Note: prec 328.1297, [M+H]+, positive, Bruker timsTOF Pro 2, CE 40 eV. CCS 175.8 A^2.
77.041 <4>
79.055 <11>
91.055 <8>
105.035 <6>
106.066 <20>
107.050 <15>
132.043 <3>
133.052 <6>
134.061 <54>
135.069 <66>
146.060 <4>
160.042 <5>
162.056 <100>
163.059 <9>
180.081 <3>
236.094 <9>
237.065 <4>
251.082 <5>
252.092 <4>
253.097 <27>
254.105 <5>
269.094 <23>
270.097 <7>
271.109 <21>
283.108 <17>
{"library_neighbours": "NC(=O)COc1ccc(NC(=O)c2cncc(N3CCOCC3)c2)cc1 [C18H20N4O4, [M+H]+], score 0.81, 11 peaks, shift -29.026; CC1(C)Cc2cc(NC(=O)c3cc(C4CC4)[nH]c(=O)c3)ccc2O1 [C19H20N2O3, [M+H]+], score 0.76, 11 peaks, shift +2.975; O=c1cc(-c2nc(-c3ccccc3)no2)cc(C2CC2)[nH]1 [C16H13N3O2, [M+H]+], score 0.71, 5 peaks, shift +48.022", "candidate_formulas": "C17H17N3O4 (+1.6 ppm), C15H22FN3S2 (-4.6 ppm), C18H18FN3S (+5.7 ppm), C10H14FN9O3 (+6.3 ppm); 49 CHNOPSFCl formulas within 10 ppm", "formula": "C17H17N3O4", "precursor_ion": "C17H18N3O4+", "fragments": "162.056 C9H8NO2+, 135.069 C8H9NO+, 134.061 C8H8NO+", "smiles": "NC(=O)COc1ccc(NC(=O)c2cc(C3CC3)[nH]c(=O)c2)cc1"}
